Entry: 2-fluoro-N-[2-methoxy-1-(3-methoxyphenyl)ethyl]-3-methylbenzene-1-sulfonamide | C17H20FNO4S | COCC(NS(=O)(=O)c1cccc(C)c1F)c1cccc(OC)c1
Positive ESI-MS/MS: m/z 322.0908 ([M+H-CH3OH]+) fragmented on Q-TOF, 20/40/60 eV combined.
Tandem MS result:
m/z	rel. int.
109.045	100
149.085	33
83.029	32
148.076	27
173.006	22
125.040	15
117.055	8
79.054	4
134.062	4
118.065	3
116.047	3
133.054	2
Ion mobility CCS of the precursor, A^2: 168.4
